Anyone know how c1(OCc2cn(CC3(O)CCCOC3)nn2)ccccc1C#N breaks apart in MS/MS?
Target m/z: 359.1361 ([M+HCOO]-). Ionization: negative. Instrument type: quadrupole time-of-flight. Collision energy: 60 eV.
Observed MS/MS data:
Major: 118.029 [C7H4NO-], 153.079, 155.059
Minor: 102.037 [C7H4N-], 228.152 [C14H18N3-]
